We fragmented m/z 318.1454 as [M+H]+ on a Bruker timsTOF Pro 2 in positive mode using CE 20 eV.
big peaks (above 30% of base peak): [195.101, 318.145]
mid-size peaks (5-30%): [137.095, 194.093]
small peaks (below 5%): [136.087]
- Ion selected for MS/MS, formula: C16H20N3O4+
- Which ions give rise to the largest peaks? 194.093 C9H12N3O2+, 136.087 C7H10N3+
- Loss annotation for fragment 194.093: C7H8O2
- Give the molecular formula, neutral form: C16H19N3O4
- Predicted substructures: ester, methoxy, benzene ring
- Compound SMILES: COC(=O)C1CCc2nnc(COc3ccc(OC)cc3)n2C1
- Library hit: methyl 3-[(4-methoxyphenoxy)methyl]-5H,6H,7H,8H-[1,2,4]triazolo[4,3-a]pyridine-6-carboxylate
